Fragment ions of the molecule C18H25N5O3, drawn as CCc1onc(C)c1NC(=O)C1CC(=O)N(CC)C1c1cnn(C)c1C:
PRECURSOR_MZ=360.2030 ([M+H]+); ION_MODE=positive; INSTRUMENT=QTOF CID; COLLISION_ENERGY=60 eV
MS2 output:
- Abundant, 30-100%: 109.0767 [C6H9N2+], 123.0560 [C6H7N2O+], 133.0767 [C8H9N2+], 135.0925 [C8H11N2+], 152.1191 [C8H14N3+], 161.0719 [C9H9N2O+]
- Less abundant, 5-30%: 94.0660 [C6H8N+], 97.0768 [C5H9N2+], 107.0609 [C6H7N2+], 108.0811, 112.0767 [C6H10NO+], 120.0455 [C7H6NO+], 120.0684 [C7H8N2+], 121.0767 [C7H9N2+], 131.0618 [C8H7N2+], 145.0765 [C9H9N2+], 149.0709 [C8H9N2O+], 159.0562 [C9H7N2O+], 162.1034 [C9H12N3+], 190.0983 [C10H12N3O+]
CCS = 185.2
